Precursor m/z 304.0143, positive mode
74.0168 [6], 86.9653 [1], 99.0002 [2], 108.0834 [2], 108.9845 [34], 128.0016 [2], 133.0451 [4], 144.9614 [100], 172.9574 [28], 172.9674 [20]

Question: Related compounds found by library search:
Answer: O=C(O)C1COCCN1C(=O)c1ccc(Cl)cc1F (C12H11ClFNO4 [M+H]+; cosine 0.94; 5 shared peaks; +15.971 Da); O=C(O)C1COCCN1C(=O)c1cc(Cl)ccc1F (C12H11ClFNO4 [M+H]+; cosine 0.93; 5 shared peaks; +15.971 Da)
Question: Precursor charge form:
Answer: [M+H]+
Question: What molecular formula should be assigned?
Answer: C12H11Cl2NO4
Question: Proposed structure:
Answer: O=C(O)C1COCCN1C(=O)c1cc(Cl)ccc1Cl
Question: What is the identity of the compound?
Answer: 4-(2,5-dichlorobenzoyl)morpholine-3-carboxylic acid
Question: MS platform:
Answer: Bruker timsTOF Pro 2
Question: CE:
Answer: 60 eV
Question: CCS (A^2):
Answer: 160.9
